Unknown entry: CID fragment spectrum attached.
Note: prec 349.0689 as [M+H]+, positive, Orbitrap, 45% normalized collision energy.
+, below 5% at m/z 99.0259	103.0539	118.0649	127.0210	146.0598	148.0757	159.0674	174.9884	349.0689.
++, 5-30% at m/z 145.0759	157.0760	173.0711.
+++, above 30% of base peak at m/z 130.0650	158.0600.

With [M+H]+ as the ion type, we get M = 349.0689 - 1.0073 = 348.0616.
formula_candidates=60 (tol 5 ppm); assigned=C16H16N2O3S2; error=+4.0 ppm; rdbe=10
Sub-formulas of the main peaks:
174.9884 C6H7O2S2+, loss of C10H10N2O
173.0711 C10H9N2O+, loss of C6H8O2S2
158.0600 C10H8NO+, loss of C6H9NO2S2
157.0760 C10H9N2+, loss of C6H8O3S2
145.0759 C9H9N2+, loss of C7H8O3S2
130.0650 C9H8N+, loss of C7H9NO3S2
Pieces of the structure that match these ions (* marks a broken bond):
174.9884 *S(=O)(=O)c1ccc(CC)s1
173.0711 *NCc1cccnc1-c1ccco1
158.0600 *Cc1cccnc1-c1ccco1
The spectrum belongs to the C16H16N2O3S2 compound S(=O)(=O)(NCc1cccnc1-c1ccco1)c1ccc(CC)s1.
